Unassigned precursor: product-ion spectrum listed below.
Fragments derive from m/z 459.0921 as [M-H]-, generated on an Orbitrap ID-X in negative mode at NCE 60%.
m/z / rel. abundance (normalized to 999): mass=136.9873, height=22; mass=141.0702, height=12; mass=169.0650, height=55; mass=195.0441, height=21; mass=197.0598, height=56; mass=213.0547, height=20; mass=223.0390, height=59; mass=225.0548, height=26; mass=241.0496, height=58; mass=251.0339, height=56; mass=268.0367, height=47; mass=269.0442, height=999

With [M-H]- as the ion type, we get M = 459.0921 + 1.0073 = 460.0994.
Within 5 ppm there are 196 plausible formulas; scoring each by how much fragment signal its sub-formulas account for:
C21H15F3N4O5 -0.2 ppm, 100%
C19H12N10O5 +0.4 ppm, 100%
C22H20O11 -2.6 ppm, 100%
Parsimony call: C22H20O11 (-2.6 ppm, RDBE 13) beats C19H12N10O5, which covers the fragments equally but needs more heteroatom kinds.
Product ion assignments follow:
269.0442 C15H9O5-, loss of C7H10O6
268.0367 C15H8O5-, loss of C7H11O6
251.0339 C15H7O4-, loss of C7H12O7
241.0496 C14H9O4-, loss of C8H10O7
223.0390 C14H7O3-, loss of C8H12O8
Rough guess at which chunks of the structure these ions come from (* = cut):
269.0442 *Oc1cc2oc(-c3ccccc3)cc(=O)c2c(O)c1O
268.0367 *Oc1cc2oc(-c3ccccc3)cc(=O)c2c(O)c1O
251.0339 *c1cc2oc(-c3ccccc3)cc(=O)c2c(O)c1O
Natural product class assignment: Shikimates and Phenylpropanoids; Flavonoids; Flavones
Best-known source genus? Scutellaria
The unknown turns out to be Baicalin methyl ester; its formula is C22H20O11 and its SMILES is COC(=O)C1OC(Oc2cc3oc(-c4ccccc4)cc(=O)c3c(O)c2O)C(O)C(O)C1O.
